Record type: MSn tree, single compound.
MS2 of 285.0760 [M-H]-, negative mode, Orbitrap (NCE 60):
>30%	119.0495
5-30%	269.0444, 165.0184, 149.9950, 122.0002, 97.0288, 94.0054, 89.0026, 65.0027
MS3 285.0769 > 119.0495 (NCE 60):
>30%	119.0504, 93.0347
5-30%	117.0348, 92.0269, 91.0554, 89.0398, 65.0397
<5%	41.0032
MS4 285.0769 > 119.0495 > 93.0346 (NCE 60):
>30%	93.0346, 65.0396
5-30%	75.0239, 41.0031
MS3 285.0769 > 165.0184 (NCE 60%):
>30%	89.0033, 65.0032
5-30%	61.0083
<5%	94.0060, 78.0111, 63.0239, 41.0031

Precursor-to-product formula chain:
C16H13O5- -(C8H6O4)-> C8H7O- -(C2H2)-> C6H5O-
C16H13O5- -(C8H8O)-> C8H5O4-
1. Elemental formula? C16H14O5
2. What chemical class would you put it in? Phenylpropanoids and polyketides > Linear 1,3-diarylpropanoids
3. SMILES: COc1cc(O)cc(O)c1C(=O)C=Cc1ccc(O)cc1
4. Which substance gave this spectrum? Helichrysetin
5. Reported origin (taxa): Alpinia roxburghii, Alpinia blepharocalyx, among others
